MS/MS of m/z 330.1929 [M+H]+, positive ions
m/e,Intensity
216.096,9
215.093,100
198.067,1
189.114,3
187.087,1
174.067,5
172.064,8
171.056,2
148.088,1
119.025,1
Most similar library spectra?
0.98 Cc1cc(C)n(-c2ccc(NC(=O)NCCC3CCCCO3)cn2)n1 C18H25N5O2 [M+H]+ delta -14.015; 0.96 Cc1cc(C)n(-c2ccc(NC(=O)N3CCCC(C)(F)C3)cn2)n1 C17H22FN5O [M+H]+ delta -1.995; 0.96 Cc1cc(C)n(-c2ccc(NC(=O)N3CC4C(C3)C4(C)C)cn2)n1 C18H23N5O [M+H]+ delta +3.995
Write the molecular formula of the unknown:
C17H23N5O2
What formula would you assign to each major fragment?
215.093 C11H11N4O+, 189.114 C10H13N4+, 174.067 C9H8N3O+
Resolved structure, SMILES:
Cc1cc(C)n(-c2ccc(NC(=O)NCC3CCCC3O)cn2)n1
Which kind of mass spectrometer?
Bruker timsTOF Pro 2
Collision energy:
40 eV
CCS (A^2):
185.2
